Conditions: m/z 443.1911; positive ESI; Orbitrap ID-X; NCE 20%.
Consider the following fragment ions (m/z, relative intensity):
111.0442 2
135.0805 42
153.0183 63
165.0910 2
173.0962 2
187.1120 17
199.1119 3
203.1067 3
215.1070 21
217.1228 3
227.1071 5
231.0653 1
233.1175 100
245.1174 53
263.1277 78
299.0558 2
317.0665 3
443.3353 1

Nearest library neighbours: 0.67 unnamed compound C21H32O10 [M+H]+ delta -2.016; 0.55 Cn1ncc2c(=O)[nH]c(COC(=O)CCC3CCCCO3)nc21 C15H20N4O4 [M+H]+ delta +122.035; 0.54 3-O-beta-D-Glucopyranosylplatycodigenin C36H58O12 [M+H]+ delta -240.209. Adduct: [M+H]+. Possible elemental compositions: C21H30O10 (-0.2 ppm), C12H24F2N10O6 (-2.3 ppm), C25H28ClFN2O2 (+3.4 ppm); 93 CHNOPSFCl formulas within 5 ppm. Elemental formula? C21H30O10. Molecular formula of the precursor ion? C21H31O10+. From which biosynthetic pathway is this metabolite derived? Terpenoids; Apocarotenoids; Apocarotenoids(ε-). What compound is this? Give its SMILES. CC(C=CC1(O)C(C)=CC(=O)CC1(C)COC1OC(CO)C(O)C(O)C1O)=CC(=O)O.
